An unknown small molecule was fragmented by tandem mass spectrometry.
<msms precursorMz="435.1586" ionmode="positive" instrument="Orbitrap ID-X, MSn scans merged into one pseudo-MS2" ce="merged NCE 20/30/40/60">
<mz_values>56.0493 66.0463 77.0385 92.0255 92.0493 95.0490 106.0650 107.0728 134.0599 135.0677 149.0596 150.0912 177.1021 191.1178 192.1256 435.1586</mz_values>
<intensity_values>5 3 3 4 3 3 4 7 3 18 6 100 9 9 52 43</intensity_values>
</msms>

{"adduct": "[M+H]+", "formula": "C21H26N2O6S", "smiles": "COc1cccc(N2CCN(S(=O)(=O)CCCOc3ccc4c(c3)OCO4)CC2)c1"}
